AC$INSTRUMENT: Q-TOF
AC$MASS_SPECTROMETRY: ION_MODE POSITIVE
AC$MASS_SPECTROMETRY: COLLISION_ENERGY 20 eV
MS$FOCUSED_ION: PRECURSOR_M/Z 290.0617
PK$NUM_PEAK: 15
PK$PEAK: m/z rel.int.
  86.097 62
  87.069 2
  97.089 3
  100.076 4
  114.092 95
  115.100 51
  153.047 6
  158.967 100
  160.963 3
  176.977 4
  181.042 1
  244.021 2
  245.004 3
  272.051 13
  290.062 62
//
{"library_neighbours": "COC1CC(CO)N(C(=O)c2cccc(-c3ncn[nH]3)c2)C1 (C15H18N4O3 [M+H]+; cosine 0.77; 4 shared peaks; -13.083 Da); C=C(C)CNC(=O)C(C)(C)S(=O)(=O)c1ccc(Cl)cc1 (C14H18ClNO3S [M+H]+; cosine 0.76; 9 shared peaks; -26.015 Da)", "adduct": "[M+H]+", "formula": "C12H16ClNO3S", "fragments": "158.967 C6H4ClOS+, 114.092 C6H12NO+, 86.097 C5H12N+", "smiles": "CCNC(=O)C(C)(C)S(=O)(=O)c1ccc(Cl)cc1"}
